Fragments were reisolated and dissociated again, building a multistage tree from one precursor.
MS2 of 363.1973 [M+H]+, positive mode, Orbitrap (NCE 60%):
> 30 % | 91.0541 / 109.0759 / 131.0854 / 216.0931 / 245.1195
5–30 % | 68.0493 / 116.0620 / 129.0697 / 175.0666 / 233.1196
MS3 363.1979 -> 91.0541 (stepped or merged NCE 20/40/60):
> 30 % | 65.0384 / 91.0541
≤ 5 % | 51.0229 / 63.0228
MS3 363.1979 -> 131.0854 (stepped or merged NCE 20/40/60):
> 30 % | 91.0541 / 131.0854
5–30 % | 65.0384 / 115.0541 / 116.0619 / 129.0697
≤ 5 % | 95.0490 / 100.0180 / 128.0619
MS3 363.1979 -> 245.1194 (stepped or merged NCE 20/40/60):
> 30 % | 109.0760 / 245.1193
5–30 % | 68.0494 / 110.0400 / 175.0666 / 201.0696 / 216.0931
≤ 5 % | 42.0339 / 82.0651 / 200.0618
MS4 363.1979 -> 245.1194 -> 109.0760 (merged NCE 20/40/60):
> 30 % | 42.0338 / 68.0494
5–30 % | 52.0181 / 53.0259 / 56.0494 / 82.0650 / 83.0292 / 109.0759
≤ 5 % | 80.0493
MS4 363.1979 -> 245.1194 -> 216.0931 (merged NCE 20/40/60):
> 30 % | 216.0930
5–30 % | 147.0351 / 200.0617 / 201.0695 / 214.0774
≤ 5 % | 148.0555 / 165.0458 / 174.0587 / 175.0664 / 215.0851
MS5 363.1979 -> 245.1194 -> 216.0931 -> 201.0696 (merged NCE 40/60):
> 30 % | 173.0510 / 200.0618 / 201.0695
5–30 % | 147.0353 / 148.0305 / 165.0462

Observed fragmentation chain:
C22H24FN4+ -(C15H17FN4)-> C7H7+
C22H24FN4+ -(C12H13FN4)-> C10H11+
C22H24FN4+ -(C9H10)-> C13H14FN4+ -(C7H5FN2)-> C6H9N2+
C22H24FN4+ -(C9H10)-> C13H14FN4+ -(CH3N)-> C12H11FN3+ -(CH3)-> C11H8FN3+
{"formula": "C22H23FN4", "class": "Organoheterocyclic compounds / Tetrahydroisoquinolines", "smiles": "c1cc(F)ccc1Nc1nc(C)c(C)c(N2CCc3ccccc3C2C)n1", "name": "Revaprazan"}
